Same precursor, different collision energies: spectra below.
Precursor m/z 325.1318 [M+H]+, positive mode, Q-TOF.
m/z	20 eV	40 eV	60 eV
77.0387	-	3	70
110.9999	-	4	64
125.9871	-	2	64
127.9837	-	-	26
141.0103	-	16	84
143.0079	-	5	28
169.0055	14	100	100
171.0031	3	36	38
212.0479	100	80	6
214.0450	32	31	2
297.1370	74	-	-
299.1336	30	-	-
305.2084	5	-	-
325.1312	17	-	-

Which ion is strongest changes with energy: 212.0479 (C10H11ClNO2+) at the low end, 169.0055 (C8H6ClO2+) at the high end.
- Formula: C16H21ClN2O3
- Best-matching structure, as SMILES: COc1cc(C(=O)N2CCNC(=O)C2CC(C)C)ccc1Cl
